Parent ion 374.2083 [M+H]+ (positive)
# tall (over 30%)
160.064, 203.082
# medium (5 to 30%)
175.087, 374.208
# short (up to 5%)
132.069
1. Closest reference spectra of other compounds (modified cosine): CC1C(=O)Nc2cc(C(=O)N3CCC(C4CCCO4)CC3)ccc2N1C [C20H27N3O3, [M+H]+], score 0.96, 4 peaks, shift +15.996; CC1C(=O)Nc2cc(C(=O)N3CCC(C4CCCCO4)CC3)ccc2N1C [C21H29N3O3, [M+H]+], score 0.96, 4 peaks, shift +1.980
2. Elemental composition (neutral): C20H27N3O4
3. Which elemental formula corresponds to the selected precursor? C20H28N3O4+
4. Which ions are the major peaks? 203.082 C11H11N2O2+; 175.087 C10H11N2O+; 160.064 C9H8N2O+; 132.069 C8H8N2+
5. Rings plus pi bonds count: 9
6. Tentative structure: CC1C(=O)Nc2cc(C(=O)N3CCOCC4(CCOCC4)C3)ccc2N1C
7. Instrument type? Bruker timsTOF Pro 2
8. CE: stepped 20/40/60 eV
9. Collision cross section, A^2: 192.3
